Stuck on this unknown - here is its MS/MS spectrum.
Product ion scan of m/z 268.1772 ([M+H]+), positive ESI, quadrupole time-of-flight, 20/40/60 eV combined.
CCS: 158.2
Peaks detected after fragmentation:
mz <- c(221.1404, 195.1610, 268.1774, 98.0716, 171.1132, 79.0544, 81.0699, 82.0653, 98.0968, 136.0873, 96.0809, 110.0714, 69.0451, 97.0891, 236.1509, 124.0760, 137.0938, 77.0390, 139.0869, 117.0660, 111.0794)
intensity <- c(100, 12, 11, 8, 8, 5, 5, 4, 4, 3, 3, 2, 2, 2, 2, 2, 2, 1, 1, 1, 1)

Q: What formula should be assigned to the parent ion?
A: C12H22N5O2+
Q: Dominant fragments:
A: 221.1404 C11H17N4O+; 195.1610 C10H19N4+; 171.1132 C8H15N2O2+; 98.0716 C4H8N3+; 79.0544 C6H7+
Q: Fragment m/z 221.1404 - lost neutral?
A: CH5NO
Q: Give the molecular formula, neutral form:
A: C12H21N5O2
Q: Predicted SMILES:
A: CONC(=O)N1CCCC(Cn2nc(C)nc2C)C1
